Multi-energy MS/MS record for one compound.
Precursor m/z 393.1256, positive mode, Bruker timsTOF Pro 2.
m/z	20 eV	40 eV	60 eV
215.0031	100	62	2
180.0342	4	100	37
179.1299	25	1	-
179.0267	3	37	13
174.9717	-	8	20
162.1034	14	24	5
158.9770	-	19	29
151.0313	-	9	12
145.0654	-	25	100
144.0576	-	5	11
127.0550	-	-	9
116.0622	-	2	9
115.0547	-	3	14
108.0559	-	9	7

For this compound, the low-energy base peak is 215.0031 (C10H9Cl2O+) and the high-energy base peak is 145.0654 (C10H9O+).
{"adduct": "[M+H]+", "fragments": "215.0031 C10H9Cl2O+; 179.1299 C9H15N4+; 179.0267 C10H8ClO+; 174.9717 C7H5Cl2O+; 162.1034 C9H12N3+; 158.9770 C7H5Cl2+; 151.0313 C9H8Cl+; 145.0654 C10H9O+", "formula": "C19H22Cl2N4O", "smiles": "Clc1ccc2c(c1Cl)OCCCC2NC1CCN(c2ncccn2)CC1"}
